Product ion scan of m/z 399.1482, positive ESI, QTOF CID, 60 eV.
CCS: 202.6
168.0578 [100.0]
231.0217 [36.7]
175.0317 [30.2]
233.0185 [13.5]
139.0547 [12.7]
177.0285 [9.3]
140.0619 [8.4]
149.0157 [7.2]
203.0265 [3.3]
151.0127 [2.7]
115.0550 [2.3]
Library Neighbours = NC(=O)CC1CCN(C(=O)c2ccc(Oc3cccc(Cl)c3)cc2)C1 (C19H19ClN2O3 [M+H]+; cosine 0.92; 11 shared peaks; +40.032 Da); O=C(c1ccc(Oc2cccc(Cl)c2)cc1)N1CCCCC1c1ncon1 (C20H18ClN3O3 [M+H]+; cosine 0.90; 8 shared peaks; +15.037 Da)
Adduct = [M+H]+
Neutral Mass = 398.1397
Formula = C22H23ClN2O3
Fragments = 231.0217 C13H8ClO2+, 203.0265 C12H8ClO+, 175.0317 C11H8Cl+, 140.0619 C11H8+, 139.0547 C11H7+
Groups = amide, lactam, benzene ring, piperidine, aryl chloride
Smiles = O=C(c1ccc(Oc2cccc(Cl)c2)cc1)N1CCC(N2CCCC2=O)CC1
